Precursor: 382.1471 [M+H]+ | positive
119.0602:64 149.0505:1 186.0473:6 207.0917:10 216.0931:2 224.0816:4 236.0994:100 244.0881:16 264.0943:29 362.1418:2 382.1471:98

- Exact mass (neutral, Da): 381.1401
- Neutral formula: C20H17F2N5O
- What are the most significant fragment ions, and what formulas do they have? 264.0943 C13H12F2N3O+, 244.0881 C13H11FN3O+, 236.0994 C12H12F2N3+, 224.0816 C13H10N3O+, 207.0917 C14H11N2+, 186.0473 C7H6F2N3O+, 119.0602 C7H7N2+
- Assigned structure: n1cc(NC(=O)C(c2ccccc2)n2cnc3ccccc32)c(C(F)F)n1C
- Instrument: Orbitrap ID-X
- Collision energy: NCE 20%
